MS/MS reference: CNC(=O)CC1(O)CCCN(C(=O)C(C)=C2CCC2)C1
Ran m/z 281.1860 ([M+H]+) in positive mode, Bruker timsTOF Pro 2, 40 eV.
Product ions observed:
* (77.039,16) (C6H5+)
* (79.055,83) (C6H7+)
* (81.071,100) (C6H9+)
* (82.068,9)
* (96.082,77) (C6H10N+)
* (109.066,66) (C7H9O+)
* (124.076,6) (C7H10NO+)
* (126.092,5) (C7H12NO+)
* (138.092,4) (C8H12NO+)
* (155.119,12) (C8H15N2O+)
Collision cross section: 165.0
